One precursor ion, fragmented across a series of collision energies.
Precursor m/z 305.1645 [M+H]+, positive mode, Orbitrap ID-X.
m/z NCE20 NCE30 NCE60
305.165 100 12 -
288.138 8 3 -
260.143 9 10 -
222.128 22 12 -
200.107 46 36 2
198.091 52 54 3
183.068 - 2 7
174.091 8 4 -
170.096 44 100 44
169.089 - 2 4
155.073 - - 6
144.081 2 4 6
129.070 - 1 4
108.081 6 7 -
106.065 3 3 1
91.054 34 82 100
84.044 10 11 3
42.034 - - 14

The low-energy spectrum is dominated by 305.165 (C20H21N2O+), the high-energy spectrum by 91.054 (C7H7+).
1. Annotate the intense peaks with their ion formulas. 200.107 C13H14NO+, 198.091 C13H12NO+, 170.096 C12H12N+, 91.054 C7H7+, 84.044 C4H6NO+, 42.034 C2H4N+
2. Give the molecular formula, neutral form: C20H20N2O
3. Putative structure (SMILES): Cn1cc(C2CCC(=O)N2Cc2ccccc2)c2ccccc21
